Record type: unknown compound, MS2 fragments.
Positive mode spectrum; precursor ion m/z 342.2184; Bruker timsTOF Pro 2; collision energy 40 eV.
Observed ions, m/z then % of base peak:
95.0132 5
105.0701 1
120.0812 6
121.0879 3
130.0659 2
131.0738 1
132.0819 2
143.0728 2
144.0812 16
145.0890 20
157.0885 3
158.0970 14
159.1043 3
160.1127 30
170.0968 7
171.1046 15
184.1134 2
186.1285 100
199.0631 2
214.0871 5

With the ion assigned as [M+H]+, the free molecule has mass 342.2184 - 1.0073 = 341.2111.
Exam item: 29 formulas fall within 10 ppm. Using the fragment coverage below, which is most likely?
C13H27N9S +0.3 ppm, 93%
C20H27N3O2 +2.3 ppm, 99%
C25H27N -9.5 ppm, 94%
Checked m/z 95.0132 again - fits C5H3O2+ under C20H27N3O2, nothing fits under C25H27N.
In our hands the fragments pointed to C20H27N3O2: +2.3 ppm, RDBE 9.
Taking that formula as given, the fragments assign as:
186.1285 C13H16N+, loss of C7H12N2O2
171.1046 C12H13N+, loss of C8H15N2O2
170.0968 C12H12N+, loss of C8H16N2O2
160.1127 C11H14N+, loss of C9H14N2O2
158.0970 C11H12N+, loss of C9H16N2O2
145.0890 C10H11N+, loss of C10H17N2O2
144.0812 C10H10N+, loss of C10H18N2O2
120.0812 C8H10N+, loss of C12H18N2O2
95.0132 C5H3O2+, loss of C15H25N3
Annotation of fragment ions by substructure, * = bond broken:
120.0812 *Cc1cc(C)ccc1N*
95.0132 *C(=O)c1ccoc1
Structure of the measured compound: N-{2-[(dimethylamino)methyl]-4-methylphenyl}-1-(furan-3-carbonyl)piperidin-4-amine, C20H27N3O2, Cc1ccc(NC2CCN(C(=O)c3ccoc3)CC2)c(CN(C)C)c1.
Closely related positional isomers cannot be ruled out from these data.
